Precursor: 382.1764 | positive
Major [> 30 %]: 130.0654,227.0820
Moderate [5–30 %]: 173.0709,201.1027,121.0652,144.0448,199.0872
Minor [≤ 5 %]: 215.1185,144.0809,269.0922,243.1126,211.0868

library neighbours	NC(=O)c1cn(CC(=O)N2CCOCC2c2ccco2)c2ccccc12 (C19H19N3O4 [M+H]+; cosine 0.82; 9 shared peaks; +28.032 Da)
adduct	[M+H]+
formula	C21H23N3O4
rdbe	12
name	1-{2-[3-(5-ethylfuran-2-yl)morpholin-4-yl]-2-oxoethyl}-1H-indole-3-carboxamide
smiles	CCc1ccc(C2COCCN2C(=O)Cn2cc(C(N)=O)c3ccccc32)o1
instrument	Bruker timsTOF Pro 2
collision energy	40 eV
ccs	194.3
